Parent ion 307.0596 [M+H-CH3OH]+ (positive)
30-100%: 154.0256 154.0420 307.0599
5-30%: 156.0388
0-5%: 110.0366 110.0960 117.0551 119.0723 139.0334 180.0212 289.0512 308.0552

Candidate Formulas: C9H12F2N6O6 (-0.3 ppm), C14H15ClN4O4 (+1.1 ppm), C12H23Cl2F2O2P (+1.4 ppm); 107 CHNOPSFCl formulas within 10 ppm
Formula: C14H15ClN4O4
Smiles: COC(CNC(=O)c1n[nH]c(C)c1[N+](=O)[O-])c1cccc(Cl)c1
Name: N-[2-(3-chlorophenyl)-2-methoxyethyl]-5-methyl-4-nitro-1H-pyrazole-3-carboxamide
Instrument: Bruker timsTOF Pro 2
Collision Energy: 20 eV
Ccs: 170.7
